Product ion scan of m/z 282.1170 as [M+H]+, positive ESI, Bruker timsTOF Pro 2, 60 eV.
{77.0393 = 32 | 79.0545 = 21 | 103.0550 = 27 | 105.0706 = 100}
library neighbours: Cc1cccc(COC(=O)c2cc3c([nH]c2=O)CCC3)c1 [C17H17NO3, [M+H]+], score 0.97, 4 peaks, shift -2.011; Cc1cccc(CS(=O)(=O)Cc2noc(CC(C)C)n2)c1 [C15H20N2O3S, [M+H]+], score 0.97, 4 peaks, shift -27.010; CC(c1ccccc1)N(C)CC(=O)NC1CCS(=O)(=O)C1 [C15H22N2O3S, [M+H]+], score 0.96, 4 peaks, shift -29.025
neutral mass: 281.1086
formula: C14H19NO3S
fragments: 105.0706 C8H9+, 103.0550 C8H7+, 79.0545 C6H7+, 77.0393 C6H5+
groups: amide, sulfone, benzene ring
name: N-(1,1-dioxo-1lambda6-thiolan-3-yl)-N-methyl-2-(2-methylphenyl)acetamide
smiles: Cc1ccccc1CC(=O)N(C)C1CCS(=O)(=O)C1
